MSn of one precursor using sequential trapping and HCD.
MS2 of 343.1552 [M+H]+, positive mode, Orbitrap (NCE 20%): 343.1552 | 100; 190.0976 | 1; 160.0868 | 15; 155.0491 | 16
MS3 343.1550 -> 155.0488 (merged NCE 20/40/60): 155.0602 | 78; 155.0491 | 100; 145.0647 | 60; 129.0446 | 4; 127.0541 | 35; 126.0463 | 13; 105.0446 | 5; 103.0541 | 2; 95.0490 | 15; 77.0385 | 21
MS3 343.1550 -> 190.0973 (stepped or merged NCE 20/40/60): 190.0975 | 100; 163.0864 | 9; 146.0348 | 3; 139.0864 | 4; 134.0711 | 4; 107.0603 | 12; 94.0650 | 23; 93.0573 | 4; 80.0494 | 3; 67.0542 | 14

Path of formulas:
C21H19N4O+ -(C10H12N4)-> C11H7O+
1. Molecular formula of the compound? C21H18N4O
2. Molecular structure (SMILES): Cc1cc2ncc3c(n2n1)CCN(C(=O)c1cccc2ccccc12)C3
